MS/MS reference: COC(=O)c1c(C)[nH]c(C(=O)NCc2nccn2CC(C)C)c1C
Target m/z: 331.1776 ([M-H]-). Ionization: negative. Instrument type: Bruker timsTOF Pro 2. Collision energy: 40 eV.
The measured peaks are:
mass|Height %|Annotation
92.051|16|C6H6N-
93.059|32|C6H7N-
94.042|2|C4H4N3-
120.046|4|C7H6NO-
122.062|10|C7H8NO-
123.091|2|C7H11N2-
137.049|39|
149.048|3|
151.064|15|
152.072|100|C8H10NO2-
179.057|2|
195.077|7|C9H11N2O3-
207.078|10|C10H11N2O3-
272.165|5|
331.178|32|C17H23N4O3-
Ion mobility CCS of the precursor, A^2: 181.4
